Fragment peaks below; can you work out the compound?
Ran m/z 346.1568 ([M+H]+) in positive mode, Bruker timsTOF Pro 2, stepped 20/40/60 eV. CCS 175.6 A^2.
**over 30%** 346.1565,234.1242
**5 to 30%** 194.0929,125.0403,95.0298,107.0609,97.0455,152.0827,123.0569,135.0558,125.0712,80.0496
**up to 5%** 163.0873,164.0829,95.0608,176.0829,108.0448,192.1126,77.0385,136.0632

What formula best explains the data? C18H20FN3O3
Predicted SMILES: C(C)(=O)N1CCc2c(ncn(CCCOc3ccc(F)cc3)c2=O)C1
